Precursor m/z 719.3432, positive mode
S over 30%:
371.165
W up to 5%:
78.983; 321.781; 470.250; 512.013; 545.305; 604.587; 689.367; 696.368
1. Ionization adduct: [2M+Na]+
2. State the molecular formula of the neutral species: C18H22F2N4O
3. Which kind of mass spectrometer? Bruker timsTOF Pro 2
4. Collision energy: 40 eV
5. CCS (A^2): 239.2
